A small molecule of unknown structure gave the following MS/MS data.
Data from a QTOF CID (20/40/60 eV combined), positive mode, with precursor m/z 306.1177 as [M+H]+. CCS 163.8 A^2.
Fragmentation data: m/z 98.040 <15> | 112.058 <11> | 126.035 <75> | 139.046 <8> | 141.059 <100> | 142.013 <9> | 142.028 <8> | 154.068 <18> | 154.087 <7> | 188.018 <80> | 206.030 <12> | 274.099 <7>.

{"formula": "C13H20FNO4S", "smiles": "COc1cc(F)ccc1NS(=O)(=O)CC(OC)C(C)C", "name": "N-(4-fluoro-2-methoxyphenyl)-2-methoxy-3-methylbutane-1-sulfonamide"}
